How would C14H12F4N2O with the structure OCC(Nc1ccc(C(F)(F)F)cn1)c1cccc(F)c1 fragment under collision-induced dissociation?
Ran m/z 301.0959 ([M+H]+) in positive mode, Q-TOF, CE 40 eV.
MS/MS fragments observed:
75.024 53
91.055 557
97.045 110
101.039 420
109.045 109
119.050 103
121.046 999
129.046 50
139.056 85
143.042 68
146.022 165
163.048 995
